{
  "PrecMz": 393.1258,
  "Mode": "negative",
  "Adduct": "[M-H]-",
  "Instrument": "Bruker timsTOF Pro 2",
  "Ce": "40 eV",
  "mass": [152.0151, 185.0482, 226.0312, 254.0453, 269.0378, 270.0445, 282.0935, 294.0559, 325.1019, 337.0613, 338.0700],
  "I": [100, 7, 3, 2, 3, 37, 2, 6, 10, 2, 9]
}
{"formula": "C22H19FN2O4", "smiles": "c1cc(F)cc(NC(=O)c2cccc(NC(=O)c3ccco3)c2)c1OCC1CC1"}
